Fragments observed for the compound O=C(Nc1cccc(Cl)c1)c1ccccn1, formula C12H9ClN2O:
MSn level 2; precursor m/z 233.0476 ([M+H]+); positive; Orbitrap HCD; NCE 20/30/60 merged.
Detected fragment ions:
   Product m/z      rel. int.     Annotation
       51.0229              3
       78.0337             11         C5H4N+
       96.0442            100
      124.0391             54
      129.0101              3
      215.0375             24     C12H8ClN2+
      233.0481             17   C12H10ClN2O+
